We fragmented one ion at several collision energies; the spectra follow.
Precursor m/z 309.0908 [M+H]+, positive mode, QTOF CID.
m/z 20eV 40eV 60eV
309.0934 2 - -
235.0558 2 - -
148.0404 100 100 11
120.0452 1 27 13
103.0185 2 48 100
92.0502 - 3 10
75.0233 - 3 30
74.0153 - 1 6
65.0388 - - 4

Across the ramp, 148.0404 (C8H6NO2+) is the base peak at the low end and 103.0185 (C7H3O+) at the high end.
Fragment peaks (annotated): 148.0404 C8H6NO2+, 120.0452 C7H6NO+, 103.0185 C7H3O+, 75.0233 C6H3+. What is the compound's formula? C14H16N2O4S. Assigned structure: CCOC(=O)C1CSCN1C(=O)c1ccc(C(N)=O)cc1.
